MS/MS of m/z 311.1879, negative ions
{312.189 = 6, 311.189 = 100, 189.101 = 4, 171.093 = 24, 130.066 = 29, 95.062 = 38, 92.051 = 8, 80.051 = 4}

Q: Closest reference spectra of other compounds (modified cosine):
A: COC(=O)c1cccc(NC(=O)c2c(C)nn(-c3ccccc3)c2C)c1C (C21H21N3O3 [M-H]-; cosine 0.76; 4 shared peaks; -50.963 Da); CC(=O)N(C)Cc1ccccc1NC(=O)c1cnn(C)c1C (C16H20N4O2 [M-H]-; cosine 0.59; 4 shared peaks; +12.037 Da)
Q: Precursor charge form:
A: [M-H]-
Q: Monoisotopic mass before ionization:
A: 312.1950
Q: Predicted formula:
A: C18H24N4O
Q: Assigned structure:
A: CCC1CN(c2ccccc2)CCN1C(=O)c1n[nH]c(C)c1C
Q: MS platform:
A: Bruker timsTOF Pro 2
Q: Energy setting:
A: 20/40/60 eV combined
Q: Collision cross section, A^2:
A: 184.3
